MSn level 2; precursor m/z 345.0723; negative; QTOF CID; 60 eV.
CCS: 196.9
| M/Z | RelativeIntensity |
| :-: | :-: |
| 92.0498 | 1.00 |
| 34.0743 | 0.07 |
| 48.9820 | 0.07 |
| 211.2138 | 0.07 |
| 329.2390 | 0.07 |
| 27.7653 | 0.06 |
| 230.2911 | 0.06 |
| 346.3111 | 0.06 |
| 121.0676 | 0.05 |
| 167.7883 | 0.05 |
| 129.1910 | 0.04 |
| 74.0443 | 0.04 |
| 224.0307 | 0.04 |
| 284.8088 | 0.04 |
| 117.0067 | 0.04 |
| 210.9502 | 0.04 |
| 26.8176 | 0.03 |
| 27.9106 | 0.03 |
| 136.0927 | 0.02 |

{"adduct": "[M-H]-", "formula": "C14H16F2N2O4S", "fragments": "92.0498 C6H6N-", "rdbe": "7", "smiles": "FC(F)S(=O)(=O)c1cccc(NC(=O)C2CCN(C)C(=O)C2)c1"}
